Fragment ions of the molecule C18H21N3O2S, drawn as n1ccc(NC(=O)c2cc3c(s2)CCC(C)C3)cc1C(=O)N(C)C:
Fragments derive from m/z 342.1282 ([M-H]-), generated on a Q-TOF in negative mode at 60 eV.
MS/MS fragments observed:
(69.9875;5)  (97.0120;14)  (109.0116;44)  (125.0430;7)  (135.0257;4)  (149.0431;2)  (151.0589;100)
